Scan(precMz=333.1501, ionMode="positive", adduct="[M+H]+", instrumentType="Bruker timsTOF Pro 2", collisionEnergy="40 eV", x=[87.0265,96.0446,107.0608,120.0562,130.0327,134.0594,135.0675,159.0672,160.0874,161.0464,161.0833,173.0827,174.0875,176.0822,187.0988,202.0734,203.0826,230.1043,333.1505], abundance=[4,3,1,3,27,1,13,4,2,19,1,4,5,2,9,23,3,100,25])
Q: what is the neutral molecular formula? C15H20N6OS
Structure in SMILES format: O=C(N1CCSCC1)N1CCC(Nc2ccc3nccn3n2)C1
